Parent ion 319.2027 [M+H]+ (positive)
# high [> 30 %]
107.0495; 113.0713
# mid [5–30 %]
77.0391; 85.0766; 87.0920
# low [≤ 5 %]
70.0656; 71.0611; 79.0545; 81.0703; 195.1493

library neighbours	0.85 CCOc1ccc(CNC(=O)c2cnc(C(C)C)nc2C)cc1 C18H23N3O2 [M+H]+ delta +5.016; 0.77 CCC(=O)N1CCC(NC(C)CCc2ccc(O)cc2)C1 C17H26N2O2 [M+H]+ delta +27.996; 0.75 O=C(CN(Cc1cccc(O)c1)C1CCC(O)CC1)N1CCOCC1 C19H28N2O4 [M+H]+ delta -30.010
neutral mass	318.1943
formula	C18H26N2O3
fragments	195.1493 C11H19N2O+; 113.0713 C5H9N2O+; 107.0495 C7H7O+; 87.0920 C4H11N2+; 85.0766 C4H9N2+; 77.0391 C6H5+
smiles	c1cc(CN2CCN(C(=O)CC(C)(O)C3CC3)CC2)ccc1O
instrument	Bruker timsTOF Pro 2
collision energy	40 eV
ccs	174.1
